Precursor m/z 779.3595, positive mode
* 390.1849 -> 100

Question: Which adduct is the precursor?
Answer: [2M+H]+
Question: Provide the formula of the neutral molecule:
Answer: C21H20FN7
Question: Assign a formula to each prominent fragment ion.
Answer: 390.1849 C21H21FN7+
Question: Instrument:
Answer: Bruker timsTOF Pro 2
Question: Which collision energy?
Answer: 20 eV
Question: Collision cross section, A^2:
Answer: 260.3
